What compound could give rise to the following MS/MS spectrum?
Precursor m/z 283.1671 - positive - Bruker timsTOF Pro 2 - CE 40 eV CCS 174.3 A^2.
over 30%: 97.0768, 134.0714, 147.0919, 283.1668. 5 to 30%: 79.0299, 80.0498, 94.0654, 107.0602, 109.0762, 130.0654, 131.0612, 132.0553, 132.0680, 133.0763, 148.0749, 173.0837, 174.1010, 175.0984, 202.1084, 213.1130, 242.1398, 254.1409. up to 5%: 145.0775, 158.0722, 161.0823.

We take [M+H]+, so the intact neutral weighs 283.1671 - 1.0073 = 282.1598 Da.
18 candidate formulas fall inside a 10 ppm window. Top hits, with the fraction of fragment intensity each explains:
C15H18N6 +1.9 ppm, 100%
C12H19FN6O -2.2 ppm, 96%
C14H23ClN4 -4.6 ppm, 85%
C9H20F2N6O2 -6.2 ppm, 36%
C14H22N2O4 +6.6 ppm, 91%
Final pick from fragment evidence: C15H18N6, at +1.9 ppm, RDBE 10.
Interpretation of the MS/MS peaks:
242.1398 C13H16N5+, loss of acetonitrile (C2H3N)
147.0919 C9H11N2+, loss of C6H8N4
134.0714 C7H8N3+, loss of C8H11N3
132.0680 C8H8N2+, loss of C7H11N4
97.0768 C5H9N2+, loss of C10H10N4
Identified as 1-[6-(3,5-dimethyl-1H-pyrazol-1-yl)pyridazin-3-yl]piperidine-4-carbonitrile (C15H18N6); SMILES: c1cc(-n2nc(C)cc2C)nnc1N1CCC(C#N)CC1
